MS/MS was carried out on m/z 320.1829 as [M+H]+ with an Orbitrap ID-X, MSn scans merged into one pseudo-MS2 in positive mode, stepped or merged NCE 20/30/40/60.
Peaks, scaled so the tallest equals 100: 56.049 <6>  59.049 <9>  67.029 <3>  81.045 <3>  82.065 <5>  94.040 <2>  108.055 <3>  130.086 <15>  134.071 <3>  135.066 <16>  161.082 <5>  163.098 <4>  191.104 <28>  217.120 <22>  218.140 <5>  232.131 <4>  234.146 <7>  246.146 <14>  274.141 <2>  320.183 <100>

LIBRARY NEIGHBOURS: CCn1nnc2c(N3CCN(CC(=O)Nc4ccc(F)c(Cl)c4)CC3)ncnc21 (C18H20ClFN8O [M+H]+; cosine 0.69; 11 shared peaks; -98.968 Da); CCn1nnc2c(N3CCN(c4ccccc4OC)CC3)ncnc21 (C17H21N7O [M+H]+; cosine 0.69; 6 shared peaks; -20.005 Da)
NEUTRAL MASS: 319.1757
CANDIDATE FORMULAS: C14H21N7O2 (-0.2 ppm), C16H24F3NO2 (-0.9 ppm), C11H25ClF3N5 (+1.8 ppm), C19H23F2NO (+2.7 ppm), C11H22FN7O3 (-3.7 ppm); 11 CHNOPSFCl formulas within 5 ppm
FORMULA: C14H21N7O2
SMILES: CCOCC(=O)N1CCN(c2ncnc3c2nnn3CC)CC1
